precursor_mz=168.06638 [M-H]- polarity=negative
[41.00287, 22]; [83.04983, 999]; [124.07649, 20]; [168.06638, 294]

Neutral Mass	169.0739
Formula	C8H11NO3
Smiles	Cc1noc(C)c1C(C)C(=O)O
Name	2-(dimethyl-1,2-oxazol-4-yl)propanoic acid
Instrument	Orbitrap ID-X
Collision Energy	15% (normalized)
